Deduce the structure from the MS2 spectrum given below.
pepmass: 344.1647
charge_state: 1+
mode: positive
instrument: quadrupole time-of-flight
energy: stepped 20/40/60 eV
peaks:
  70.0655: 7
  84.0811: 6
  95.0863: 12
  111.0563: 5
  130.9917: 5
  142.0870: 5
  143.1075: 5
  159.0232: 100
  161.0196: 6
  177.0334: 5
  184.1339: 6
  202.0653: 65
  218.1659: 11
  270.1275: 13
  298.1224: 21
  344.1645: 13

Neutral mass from [M+H]+: 344.1647 - 1.0073 = 343.1574 Da.
Candidates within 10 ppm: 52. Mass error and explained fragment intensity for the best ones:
C13H19F2N7O2 +1.7 ppm, 88%
C15H25N3O4S +2.5 ppm, 98%
C9H26N7O3PS +5.5 ppm, 96%
The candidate C15H25N3O4S wins on explained fragment intensity; error +2.5 ppm, RDBE 5.
Product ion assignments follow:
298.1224 C13H20N3O3S+, loss of ethanol (C2H6O)
270.1275 C12H20N3O2S+, loss of C3H6O2
184.1339 C10H18NO2+, loss of C5H8N2O2S
143.1075 C8H15O2+, loss of C7H11N3O2S
95.0863 C7H11+, loss of C8H15N3O4S
84.0811 C5H10N+, loss of C10H16N2O4S; tetrahydropyridinium (piperidine type)
70.0655 C4H8N+, loss of C11H18N2O4S
Substructure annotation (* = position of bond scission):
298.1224 *C(=O)C1CCC(C)N(S(=O)(=O)c2cnn(CC)c2)C1C
270.1275 *C1CCC(C)N(S(=O)(=O)c2cnn(CC)c2)C1C
184.1339 *N1C(C)CCC(C(=O)OCC)C1C
Annotation: CCOC(=O)C1CCC(C)N(S(=O)(=O)c2cnn(CC)c2)C1C, C15H25N3O4S
